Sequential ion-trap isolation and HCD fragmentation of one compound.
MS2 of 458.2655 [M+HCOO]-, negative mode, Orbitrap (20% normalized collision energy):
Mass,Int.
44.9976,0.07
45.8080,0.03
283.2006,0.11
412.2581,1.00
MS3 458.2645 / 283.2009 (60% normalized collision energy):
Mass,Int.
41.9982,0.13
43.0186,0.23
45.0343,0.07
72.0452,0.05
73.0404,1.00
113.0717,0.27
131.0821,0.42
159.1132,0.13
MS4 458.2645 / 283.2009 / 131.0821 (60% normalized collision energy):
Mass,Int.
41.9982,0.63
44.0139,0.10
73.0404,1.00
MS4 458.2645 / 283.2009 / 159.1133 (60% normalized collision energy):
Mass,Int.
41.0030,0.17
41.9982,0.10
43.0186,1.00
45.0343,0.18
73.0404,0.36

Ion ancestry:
C25H36N3O5-, minus C10H9NO2 gives C15H27N2O3-, minus C8H12O gives C7H15N2O2-
Formula:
C24H35N3O3
Class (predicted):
Carboxylic acids and derivatives / Amino acids, peptides, and analogues
Compound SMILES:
CCOCCCNC(=O)C(Cc1c[nH]c2ccccc12)NC(=O)C1CCC(C)CC1
Molecule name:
N-(3-ETHOXYPROPYL)-3-(1H-INDOL-3-YL)-2-[(4-METHYLCYCLOHEXYL)FORMAMIDO]PROPANAMIDE
